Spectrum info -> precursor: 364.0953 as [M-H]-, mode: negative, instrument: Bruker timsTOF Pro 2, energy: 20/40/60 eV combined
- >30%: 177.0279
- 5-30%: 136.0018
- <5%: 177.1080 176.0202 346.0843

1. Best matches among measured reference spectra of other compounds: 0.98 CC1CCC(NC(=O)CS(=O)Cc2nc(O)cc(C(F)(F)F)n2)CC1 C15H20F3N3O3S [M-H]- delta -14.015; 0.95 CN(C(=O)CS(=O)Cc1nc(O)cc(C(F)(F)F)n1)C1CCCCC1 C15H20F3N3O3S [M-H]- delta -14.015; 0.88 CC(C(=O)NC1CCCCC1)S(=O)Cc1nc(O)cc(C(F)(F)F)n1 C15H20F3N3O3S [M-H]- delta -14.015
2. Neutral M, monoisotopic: 365.1021
3. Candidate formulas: C14H18F3N3O3S (+1.3 ppm), C13H20ClF4NO4 (+2.4 ppm), C13H17F2N3O7 (-2.4 ppm), C15H25FNO2PS2 (-6.2 ppm), C14H16ClN7O3 (+6.2 ppm); 115 CHNOPSFCl formulas within 10 ppm
4. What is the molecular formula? C14H18F3N3O3S
5. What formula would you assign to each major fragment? 177.0279 C6H4F3N2O-
6. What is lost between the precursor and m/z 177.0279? C8H13NO2S
7. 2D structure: O=C(CS(=O)Cc1nc(O)cc(C(F)(F)F)n1)NC1CCCCC1
